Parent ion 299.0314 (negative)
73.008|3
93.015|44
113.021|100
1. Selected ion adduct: [M-H]-
2. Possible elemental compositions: C14H8N2O6 (+1.5 ppm), C12H10F2N2O3S (+2.2 ppm), C10H12F3O5P (+4.1 ppm), C8H10F2N2O8 (-6.2 ppm), C12H7F3N2O4 (+9.6 ppm); 70 CHNOPSFCl formulas within 10 ppm
3. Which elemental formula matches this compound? C12H10F2N2O3S
4. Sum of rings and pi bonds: 8
5. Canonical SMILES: Cc1ccc(NS(=O)(=O)c2c(F)cccc2F)c(O)n1
6. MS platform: Bruker timsTOF Pro 2
7. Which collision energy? 40 eV
8. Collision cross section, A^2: 158.1
